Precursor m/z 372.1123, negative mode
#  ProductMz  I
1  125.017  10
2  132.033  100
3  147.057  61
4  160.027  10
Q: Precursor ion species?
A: [M-H]-
Q: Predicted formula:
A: C19H20ClN3O3
Q: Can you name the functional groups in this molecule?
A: amide; alcohol; methoxy; benzene ring; pyridine; pyrazole; aryl chloride
Q: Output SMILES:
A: c1cc(OC)n2ncc(C(=O)NC(C)(CO)Cc3ccc(Cl)cc3)c2c1
Q: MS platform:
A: Bruker timsTOF Pro 2
Q: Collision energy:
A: 40 eV
Q: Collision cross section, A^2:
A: 190.9
